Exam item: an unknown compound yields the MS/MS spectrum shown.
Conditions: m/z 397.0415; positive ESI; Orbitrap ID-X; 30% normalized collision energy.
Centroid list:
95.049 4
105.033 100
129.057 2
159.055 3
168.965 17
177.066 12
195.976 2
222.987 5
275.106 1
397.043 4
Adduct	[M+H]+
Formula	C17H13BrN6O
Smiles	Brc1ccccc1Cc1nnn(Cc2noc(-c3ccccc3)n2)n1
